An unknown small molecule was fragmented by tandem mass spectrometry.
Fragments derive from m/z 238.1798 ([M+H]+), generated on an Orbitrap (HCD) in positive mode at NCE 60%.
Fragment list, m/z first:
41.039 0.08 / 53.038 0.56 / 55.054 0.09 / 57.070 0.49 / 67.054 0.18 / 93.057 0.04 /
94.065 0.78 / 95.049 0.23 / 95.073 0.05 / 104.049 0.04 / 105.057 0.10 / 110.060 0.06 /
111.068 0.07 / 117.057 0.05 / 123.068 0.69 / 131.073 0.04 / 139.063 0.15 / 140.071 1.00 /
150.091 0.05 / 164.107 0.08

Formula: C14H23NO2
Smiles: Cc1cc(CC(C)CC(C)(C)C)n(O)c(=O)c1
Name: Piroctone
